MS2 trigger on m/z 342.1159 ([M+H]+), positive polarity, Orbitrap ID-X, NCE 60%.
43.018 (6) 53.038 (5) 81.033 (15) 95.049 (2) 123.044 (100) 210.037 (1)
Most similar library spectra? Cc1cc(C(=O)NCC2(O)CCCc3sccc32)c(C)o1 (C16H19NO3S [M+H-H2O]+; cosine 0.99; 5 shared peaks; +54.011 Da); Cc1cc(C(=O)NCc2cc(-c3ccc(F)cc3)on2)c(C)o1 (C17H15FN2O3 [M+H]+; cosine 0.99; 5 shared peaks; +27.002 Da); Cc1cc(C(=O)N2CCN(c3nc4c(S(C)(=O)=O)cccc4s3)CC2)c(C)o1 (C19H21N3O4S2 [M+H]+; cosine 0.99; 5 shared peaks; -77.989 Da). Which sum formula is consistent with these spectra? C19H19NO3S. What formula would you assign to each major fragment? 123.044 C7H7O2+, 81.033 C5H5O+, 53.038 C4H5+, 43.018 C2H3O+. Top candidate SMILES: Cc1cc(C(=O)NCC(O)c2ccc(-c3ccsc3)cc2)c(C)o1.
